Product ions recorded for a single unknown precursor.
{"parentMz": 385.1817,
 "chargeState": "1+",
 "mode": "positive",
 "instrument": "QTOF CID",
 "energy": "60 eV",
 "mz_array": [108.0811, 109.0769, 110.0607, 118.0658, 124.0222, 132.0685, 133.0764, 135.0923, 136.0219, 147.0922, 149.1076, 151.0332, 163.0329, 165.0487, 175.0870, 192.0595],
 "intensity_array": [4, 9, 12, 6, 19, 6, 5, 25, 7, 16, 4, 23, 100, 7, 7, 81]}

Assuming [M+H]+, subtracting the adduct gives 385.1817 - 1.0073 = 384.1744 Da for the neutral.
10 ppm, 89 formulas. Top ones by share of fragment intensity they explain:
C16H25FN6O2S +0.1 ppm, 97%
C17H29N4O2PS -1.2 ppm, 100%
C19H24N6OS +3.1 ppm, 97%
Result: C19H24N6OS (+3.1 ppm, RDBE 11). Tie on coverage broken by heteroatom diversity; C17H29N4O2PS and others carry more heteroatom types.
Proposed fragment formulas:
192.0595 C9H10N3S+, loss of C10H15N3O
163.0329 C8H7N2S+, loss of C11H18N4O
151.0332 C7H7N2S+, loss of C12H18N4O
147.0922 C9H11N2+, loss of C10H14N4OS
135.0923 C8H11N2+, loss of C11H14N4OS
110.0607 C6H8NO+, loss of C13H17N5S
109.0769 C6H9N2+, loss of C13H16N4OS
Interpreted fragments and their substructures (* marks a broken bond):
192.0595 *CNc1nc(C)nc2scc(C)c12
163.0329 *c1nc(C)nc2scc(C)c12
110.0607 *CC1CC(=O)N(C)C1*
109.0769 *C(*)c1cnn(C)c1C
What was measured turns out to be Cc1nc(NCC2CC(=O)N(C)C2c2cnn(C)c2C)c2c(C)csc2n1, i.e. C19H24N6OS.
